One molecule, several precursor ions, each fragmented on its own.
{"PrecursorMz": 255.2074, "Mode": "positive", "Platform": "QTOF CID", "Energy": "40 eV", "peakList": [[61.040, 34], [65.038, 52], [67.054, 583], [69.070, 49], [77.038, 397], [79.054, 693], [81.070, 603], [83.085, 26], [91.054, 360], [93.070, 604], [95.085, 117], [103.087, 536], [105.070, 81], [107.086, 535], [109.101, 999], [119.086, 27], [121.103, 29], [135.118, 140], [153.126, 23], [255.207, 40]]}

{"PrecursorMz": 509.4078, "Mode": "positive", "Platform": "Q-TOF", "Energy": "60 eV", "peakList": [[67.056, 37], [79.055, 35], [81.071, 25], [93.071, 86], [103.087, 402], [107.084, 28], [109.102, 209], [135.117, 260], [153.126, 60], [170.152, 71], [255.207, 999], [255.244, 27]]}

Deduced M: 254.2001 from 255.2074 as [M+H]+; 254.2003 from 509.4078 as [2M+H]+.
1. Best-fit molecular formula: C14H26N2O2
2. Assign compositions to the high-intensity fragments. from the [M+H]+ precursor, 109.101 C8H13+, 93.070 C7H9+, 81.070 C6H9+, 79.054 C6H7+, 67.054 C5H7+
3. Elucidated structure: CC(C)NC(=O)NC1CCC2(CCOCC2)CC1
